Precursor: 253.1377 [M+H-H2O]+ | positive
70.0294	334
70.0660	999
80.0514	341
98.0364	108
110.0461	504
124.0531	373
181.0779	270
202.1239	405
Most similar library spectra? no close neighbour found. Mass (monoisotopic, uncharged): 270.1402. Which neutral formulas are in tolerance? C21H18 (+0.5 ppm), C13H22N2O2S (+2.9 ppm), C10H21ClF2N4 (-4.8 ppm), C14H23O3P (+9.3 ppm); 16 CHNOPSFCl formulas within 10 ppm. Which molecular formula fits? C13H22N2O2S. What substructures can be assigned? amide; alcohol; secondary amine; thiophene. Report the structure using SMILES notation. c1c(C(N)=O)csc1CNC(C(C)C)C(C)(C)O. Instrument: Bruker timsTOF Pro 2. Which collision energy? 40 eV. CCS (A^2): 158.8.
